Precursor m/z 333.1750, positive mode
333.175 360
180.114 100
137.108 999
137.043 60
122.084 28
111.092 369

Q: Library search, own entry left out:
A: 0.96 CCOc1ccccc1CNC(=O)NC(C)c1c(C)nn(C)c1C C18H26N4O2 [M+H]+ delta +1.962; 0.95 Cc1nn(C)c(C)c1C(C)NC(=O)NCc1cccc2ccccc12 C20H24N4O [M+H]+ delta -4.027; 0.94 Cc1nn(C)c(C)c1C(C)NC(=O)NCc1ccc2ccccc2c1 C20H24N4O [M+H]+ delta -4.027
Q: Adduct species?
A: [M+H]+
Q: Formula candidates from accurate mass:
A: C17H30ClO2P (+1.6 ppm), C17H24N4OS (+1.9 ppm), C12H19F3N8 (-2.3 ppm), C11H27Cl2FN6 (+5.7 ppm); 35 CHNOPSFCl formulas within 10 ppm
Q: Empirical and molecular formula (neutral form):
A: C17H24N4OS
Q: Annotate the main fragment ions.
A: 180.114 C9H14N3O+; 137.108 C8H13N2+; 137.043 C8H9S+; 111.092 C6H11N2+
Q: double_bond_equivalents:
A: 8
Q: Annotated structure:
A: CSc1ccc(CNC(=O)NC(C)c2c(C)nn(C)c2C)cc1
Q: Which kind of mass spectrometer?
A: Bruker timsTOF Pro 2
Q: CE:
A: stepped 20/40/60 eV
Q: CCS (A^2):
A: 172.4
